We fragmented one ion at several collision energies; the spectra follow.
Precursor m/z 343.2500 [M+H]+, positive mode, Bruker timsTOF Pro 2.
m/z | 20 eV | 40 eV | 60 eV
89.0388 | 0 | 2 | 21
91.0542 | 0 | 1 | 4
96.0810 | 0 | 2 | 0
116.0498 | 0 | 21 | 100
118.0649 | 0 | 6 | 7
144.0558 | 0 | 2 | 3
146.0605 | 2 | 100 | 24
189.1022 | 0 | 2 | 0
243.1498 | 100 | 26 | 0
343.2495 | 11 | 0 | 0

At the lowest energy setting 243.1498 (C15H19N2O+) is the base peak; at the highest, 116.0498 (C8H6N+) is.
1. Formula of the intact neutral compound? C20H30N4O
2. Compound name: 4-methoxy-3-{[3-(4-methylpiperazin-1-yl)azepan-1-yl]methyl}benzonitrile
3. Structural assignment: C1CN(C)CCN1C1CCCCN(Cc2cc(C#N)ccc2OC)C1
